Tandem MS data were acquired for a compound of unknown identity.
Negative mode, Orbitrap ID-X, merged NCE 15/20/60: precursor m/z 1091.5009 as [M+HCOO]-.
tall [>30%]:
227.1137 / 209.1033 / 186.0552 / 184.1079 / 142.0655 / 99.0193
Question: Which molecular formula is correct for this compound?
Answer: C58H66N10O9
Question: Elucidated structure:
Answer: NCCCCC1NC(=O)C(Cc2c[nH]c3ccccc23)NC(=O)C(c2ccccc2)NC(=O)C2CC(OC(=O)NCCN)CN2C(=O)C(Cc2ccccc2)NC(=O)C(Cc2ccc(OCc3ccccc3)cc2)NC1=O
Question: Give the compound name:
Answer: Pasireotide
